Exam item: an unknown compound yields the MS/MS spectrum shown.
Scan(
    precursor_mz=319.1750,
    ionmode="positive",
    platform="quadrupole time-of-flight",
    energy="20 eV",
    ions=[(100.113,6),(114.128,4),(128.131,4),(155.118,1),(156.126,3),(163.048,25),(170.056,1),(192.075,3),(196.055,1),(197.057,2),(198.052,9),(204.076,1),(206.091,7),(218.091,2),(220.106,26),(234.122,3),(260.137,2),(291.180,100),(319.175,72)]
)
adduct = [M+H]+
formula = C14H21F3N4O
smiles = CC(C)CN1CCN(Cc2ccn(CC(F)(F)F)n2)CC1=O
